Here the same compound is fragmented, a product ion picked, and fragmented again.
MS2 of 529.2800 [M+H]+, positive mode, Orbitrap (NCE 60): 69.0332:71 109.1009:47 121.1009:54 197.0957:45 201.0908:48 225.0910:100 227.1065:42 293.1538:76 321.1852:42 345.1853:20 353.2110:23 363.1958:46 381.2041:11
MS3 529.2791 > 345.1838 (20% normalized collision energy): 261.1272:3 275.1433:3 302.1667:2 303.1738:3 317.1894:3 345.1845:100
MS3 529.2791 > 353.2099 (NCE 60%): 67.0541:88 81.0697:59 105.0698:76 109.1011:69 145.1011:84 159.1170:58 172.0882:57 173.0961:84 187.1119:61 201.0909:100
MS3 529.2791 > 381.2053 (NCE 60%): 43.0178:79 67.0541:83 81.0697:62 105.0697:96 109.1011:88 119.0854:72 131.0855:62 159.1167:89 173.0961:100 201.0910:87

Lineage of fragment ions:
C30H41O8+ -(C6H16O6)-> C24H25O2+
C30H41O8+ -(C7H12O5)-> C23H29O3+
C30H41O8+ -(C6H12O4)-> C24H29O4+
FORMULA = C30H40O8
NAME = Deacetyl ganoderic acid F
SMILES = C1CC2(C)C3=C(C(=O)CC2C(C)(C)C1=O)C1(C)C(=O)CC(C(C)CC(=O)CC(C)C(=O)O)C1(C)C(O)C3=O
